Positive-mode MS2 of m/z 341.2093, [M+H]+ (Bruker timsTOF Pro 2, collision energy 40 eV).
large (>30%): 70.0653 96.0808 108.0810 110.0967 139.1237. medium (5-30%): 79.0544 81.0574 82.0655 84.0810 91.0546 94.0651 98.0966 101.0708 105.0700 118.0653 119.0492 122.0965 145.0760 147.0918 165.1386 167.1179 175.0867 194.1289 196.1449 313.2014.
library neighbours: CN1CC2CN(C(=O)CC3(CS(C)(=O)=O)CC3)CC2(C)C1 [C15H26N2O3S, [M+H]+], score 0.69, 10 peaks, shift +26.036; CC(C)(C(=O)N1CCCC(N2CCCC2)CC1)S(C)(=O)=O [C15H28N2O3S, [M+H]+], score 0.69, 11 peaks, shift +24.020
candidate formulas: C17H28F4O2 (-1.5 ppm), C18H24N6O (+2.5 ppm), C20H30F2S (-4.7 ppm); 33 CHNOPSFCl formulas within 10 ppm
formula: C18H24N6O
fragments: 167.1179 C9H15N2O+, 139.1237 C8H15N2+, 122.0965 C8H12N+, 119.0492 C8H7O+, 110.0967 C7H12N+, 108.0810 C7H10N+, 96.0808 C6H10N+, 70.0653 C4H8N+
diagnostic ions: 70.0653 = pyrrolinium (proline/pyrrolidine immonium)
smiles: n1nc(-c2ccc(C)cc2)nn1CC(=O)N1CC2CN(C)CC2(C)C1
